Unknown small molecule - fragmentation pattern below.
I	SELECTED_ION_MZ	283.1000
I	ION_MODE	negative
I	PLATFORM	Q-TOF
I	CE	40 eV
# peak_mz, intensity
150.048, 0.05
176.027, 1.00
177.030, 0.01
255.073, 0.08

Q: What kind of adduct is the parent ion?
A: [M-H]-
Q: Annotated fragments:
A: 176.027 C8H3FN3O-, 150.048 C7H5FN3-
Q: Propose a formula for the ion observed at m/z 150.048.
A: C7H5FN3-
Q: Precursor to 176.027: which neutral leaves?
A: C7H9N
Q: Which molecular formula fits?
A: C15H13FN4O
Q: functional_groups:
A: amide; benzene ring; pyridine; imidazole; aryl fluoride
Q: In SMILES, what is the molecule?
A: CCn1c(NC(=O)c2ccncc2)nc2cc(F)ccc21
